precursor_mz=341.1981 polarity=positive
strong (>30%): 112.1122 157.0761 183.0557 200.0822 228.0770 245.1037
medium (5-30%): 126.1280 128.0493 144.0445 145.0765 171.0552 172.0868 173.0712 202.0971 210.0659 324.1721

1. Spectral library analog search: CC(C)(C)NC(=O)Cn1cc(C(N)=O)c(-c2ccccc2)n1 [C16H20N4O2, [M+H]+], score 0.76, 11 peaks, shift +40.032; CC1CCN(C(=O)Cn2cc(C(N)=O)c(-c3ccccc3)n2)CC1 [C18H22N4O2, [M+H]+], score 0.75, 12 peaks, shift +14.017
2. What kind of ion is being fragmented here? [M+H]+
3. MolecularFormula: C19H24N4O2
4. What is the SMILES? CC1CCCC(C)N1C(=O)Cn1cc(C(N)=O)c(-c2ccccc2)n1
5. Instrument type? Bruker timsTOF Pro 2
6. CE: 40 eV
7. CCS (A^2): 190.9
